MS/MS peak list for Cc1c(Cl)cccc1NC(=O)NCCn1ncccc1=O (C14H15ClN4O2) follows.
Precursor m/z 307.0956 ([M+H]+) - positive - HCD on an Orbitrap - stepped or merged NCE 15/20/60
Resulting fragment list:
(123.0548 999) = C6H7N2O+,(166.0609 967) = C7H8N3O2+,(97.0391 96) = C4H5N2O+,(140.0816 82) = C6H10N3O+,(142.0415 46) = C7H9ClN+,(307.0955 42) = C14H16ClN4O2+
